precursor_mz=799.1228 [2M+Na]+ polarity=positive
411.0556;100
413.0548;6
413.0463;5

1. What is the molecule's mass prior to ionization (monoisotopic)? 388.0664
2. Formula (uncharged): C17H16N4O3S2
3. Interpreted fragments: 411.0556 C17H16N4NaO3S2+
4. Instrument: Bruker timsTOF Pro 2
5. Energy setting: 40 eV
6. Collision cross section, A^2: 255.3
